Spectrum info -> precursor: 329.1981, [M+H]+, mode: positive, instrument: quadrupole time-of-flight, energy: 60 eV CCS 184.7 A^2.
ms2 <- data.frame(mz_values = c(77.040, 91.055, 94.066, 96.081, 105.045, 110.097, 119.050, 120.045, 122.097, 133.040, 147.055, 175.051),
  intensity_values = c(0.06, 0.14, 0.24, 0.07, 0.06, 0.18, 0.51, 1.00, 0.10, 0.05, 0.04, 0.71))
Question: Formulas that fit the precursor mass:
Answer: C10H26ClFN8O (+1.9 ppm), C18H24N4O2 (+2.7 ppm), C14H29FO7 (+3.3 ppm), C13H22F2N8 (-8.3 ppm); 29 CHNOPSFCl formulas within 10 ppm
Question: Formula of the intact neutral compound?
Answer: C18H24N4O2
Question: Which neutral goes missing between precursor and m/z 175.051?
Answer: C9H18N2
Question: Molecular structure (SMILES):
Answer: Cc1ccc(-c2cc(C(=O)N3CCCC4(CCN(C)C4)C3)[nH]n2)o1
